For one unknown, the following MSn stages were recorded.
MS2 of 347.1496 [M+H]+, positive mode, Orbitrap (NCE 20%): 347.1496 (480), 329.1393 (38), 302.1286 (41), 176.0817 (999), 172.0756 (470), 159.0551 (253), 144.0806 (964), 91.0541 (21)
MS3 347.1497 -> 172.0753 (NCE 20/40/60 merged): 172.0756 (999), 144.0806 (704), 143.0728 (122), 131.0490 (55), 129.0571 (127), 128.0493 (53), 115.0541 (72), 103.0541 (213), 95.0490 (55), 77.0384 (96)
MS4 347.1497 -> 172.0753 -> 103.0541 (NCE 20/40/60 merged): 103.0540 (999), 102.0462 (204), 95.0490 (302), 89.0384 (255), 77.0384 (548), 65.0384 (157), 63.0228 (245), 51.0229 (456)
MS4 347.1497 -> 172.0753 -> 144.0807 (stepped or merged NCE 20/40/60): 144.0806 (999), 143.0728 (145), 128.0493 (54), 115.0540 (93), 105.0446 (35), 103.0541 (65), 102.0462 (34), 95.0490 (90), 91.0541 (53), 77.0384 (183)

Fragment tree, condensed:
C20H19N4O2+ -(C9H9N3O)-> C11H10NO+ -(CO)-> C10H10N+
formula	C20H18N4O2
smiles	Cn1cc(CC(=O)NCc2nccnc2-c2ccco2)c2ccccc21
